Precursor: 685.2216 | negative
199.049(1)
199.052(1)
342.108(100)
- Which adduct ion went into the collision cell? [2M-H]-
- Formula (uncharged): C15H16F3N3O3
- Deduce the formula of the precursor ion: C30H31F6N6O6-
- Structure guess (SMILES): FC(F)(F)C(O)CN(C)C(=O)NCc1cc(=O)[nH]c2ccccc12
- Compound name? 3-methyl-1-[(2-oxo-1,2-dihydroquinolin-4-yl)methyl]-3-(3,3,3-trifluoro-2-hydroxypropyl)urea
- Instrument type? Bruker timsTOF Pro 2
- Energy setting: 20 eV
- CCS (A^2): 237.6
